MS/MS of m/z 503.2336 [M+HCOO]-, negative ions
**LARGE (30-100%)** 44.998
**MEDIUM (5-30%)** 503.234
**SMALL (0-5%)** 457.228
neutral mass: 458.2352
formula: C24H34N4O3S
groups: amide, sulfonamide, benzene ring, piperidine, pyrazole
smiles: Cc1nn(-c2ccccc2)c(C)c1S(=O)(=O)N1CCC(C(=O)NC2CCCCCC2)CC1
name: N-cycloheptyl-1-[(3,5-dimethyl-1-phenyl-1H-pyrazol-4-yl)sulfonyl]piperidine-4-carboxamide
instrument: Orbitrap ID-X
collision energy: NCE 15
